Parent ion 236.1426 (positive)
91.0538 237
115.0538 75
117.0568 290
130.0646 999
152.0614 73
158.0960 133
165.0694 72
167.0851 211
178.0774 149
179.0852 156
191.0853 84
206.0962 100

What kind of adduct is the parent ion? [M+H-H2O]+. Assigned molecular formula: C17H19NO. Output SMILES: OC(c1ccccc1)(c1ccccc1)C1CCCN1. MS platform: Orbitrap ID-X. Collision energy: 60% (normalized).
